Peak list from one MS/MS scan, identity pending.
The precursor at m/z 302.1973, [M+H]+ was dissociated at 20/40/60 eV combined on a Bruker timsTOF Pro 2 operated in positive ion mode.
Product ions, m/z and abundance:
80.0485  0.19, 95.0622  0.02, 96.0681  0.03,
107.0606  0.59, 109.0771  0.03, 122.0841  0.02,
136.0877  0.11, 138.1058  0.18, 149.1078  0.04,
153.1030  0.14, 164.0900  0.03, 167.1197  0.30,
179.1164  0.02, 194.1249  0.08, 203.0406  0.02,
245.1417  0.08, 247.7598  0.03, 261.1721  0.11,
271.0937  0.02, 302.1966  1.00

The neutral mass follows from [M+H]+ as 302.1973 - 1.0073 = 301.1900 Da.
Tolerance 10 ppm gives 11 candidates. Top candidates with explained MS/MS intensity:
C16H23N5O -0.8 ppm, 90%
C13H24FN5O2 -4.6 ppm, 91%
C14H28N3O2P -6.3 ppm, 91%
C15H28ClN3O -6.9 ppm, 53%
Result: C16H23N5O (-0.8 ppm, RDBE 8). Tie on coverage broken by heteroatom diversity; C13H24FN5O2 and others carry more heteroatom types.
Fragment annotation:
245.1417 C13H17N4O+, loss of C3H7N
167.1197 C9H15N2O+, loss of C7H9N3
153.1030 C8H13N2O+, loss of C8H11N3
136.0877 C7H10N3+, loss of C9H14N2O
107.0606 C6H7N2+, loss of C10H17N3O
Likely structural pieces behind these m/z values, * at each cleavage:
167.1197 *CCC(c1nnc(CC)o1)C(*)C
136.0877 *CN(*)Cc1cnc(C)nc1
107.0606 *Cc1cnc(C)nc1
We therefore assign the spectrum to CCc1nnc(C2CCCN(Cc3cnc(C)nc3)C2C)o1, a compound of formula C16H23N5O.
